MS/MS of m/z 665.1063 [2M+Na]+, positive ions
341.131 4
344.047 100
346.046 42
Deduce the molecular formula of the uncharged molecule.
C16H16ClNO2S
Instrument:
Bruker timsTOF Pro 2
Energy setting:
stepped 20/40/60 eV
Collision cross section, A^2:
251.4
